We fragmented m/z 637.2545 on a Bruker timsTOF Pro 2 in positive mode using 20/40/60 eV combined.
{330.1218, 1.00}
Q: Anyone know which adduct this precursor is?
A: [2M+Na]+
Q: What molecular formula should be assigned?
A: C18H17N3O2
